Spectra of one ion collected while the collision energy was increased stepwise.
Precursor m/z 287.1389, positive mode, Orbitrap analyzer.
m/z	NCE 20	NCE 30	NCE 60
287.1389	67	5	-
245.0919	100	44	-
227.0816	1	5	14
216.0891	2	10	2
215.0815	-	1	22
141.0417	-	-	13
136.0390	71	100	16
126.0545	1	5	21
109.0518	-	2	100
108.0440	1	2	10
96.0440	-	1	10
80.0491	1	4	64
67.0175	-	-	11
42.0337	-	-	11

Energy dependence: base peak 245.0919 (C13H13N2O3+) at low CE -> 109.0518 (C6H7NO+) at high CE.
adduct: [M+H]+
formula: C16H18N2O3
smiles: CC(C)Oc1ccccc1NC(=O)c1ccn(C)c(=O)c1
